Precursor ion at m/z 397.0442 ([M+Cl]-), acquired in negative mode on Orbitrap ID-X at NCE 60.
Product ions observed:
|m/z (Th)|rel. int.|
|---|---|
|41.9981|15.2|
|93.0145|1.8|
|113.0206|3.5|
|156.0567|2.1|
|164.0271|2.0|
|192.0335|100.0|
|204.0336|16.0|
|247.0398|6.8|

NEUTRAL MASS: 362.0746
CANDIDATE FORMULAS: C17H13ClF2N4O (+0.6 ppm), C19H19ClO3S (+1.3 ppm), C17H21ClF2S2 (+1.9 ppm), C11H23ClN2O5S2 (+3.1 ppm), C13H20ClN4O2PS (+4.1 ppm); 71 CHNOPSFCl formulas within 5 ppm
FORMULA: C17H13ClF2N4O
FRAGMENTS: 204.0336 C10H7ClN3-; 192.0335 C9H7ClN3-; 41.9981 CNO-
DIAGNOSTIC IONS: 41.9981 = cyanate
SMILES: O=C(NCCc1nc(-c2ccc(Cl)cc2)n[nH]1)c1cc(F)cc(F)c1
